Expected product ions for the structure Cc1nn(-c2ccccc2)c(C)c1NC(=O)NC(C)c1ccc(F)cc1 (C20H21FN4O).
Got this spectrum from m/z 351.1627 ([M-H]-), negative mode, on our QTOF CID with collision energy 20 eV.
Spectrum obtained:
major [30-100%]: 186.1034 [C11H12N3-]
moderate [5-30%]: 351.1606 [C20H20FN4O-] 145.0768 [C9H9N2-]
minor [0-5%]: 164.0507
